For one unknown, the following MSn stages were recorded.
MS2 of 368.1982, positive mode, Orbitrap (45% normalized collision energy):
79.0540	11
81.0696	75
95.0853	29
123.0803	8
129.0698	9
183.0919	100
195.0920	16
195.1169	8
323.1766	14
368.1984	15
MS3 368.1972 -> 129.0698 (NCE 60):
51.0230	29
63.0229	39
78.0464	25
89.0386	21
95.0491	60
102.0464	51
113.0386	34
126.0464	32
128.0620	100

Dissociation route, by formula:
C21H26N3O3+ -(C11H17N3O3)-> C10H9+
Q: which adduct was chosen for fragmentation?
[M+H]+
Molecular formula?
C21H25N3O3
Tentative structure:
Cc1nc(C)c(-c2ccc(C3CCC(CC(=O)O)CC3)cc2)nc1C(N)=O
